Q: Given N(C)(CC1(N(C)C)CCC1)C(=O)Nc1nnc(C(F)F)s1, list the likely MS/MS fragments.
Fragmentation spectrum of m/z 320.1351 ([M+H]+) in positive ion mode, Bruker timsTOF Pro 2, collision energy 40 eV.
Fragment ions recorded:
[70.066, 5]
[72.045, 6]
[84.082, 21]
[96.082, 6]
[98.097, 37]
[112.113, 44]
[124.076, 3]
[157.982, 6]
[169.134, 19]
[177.989, 100]
Ion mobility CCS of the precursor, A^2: 172.5
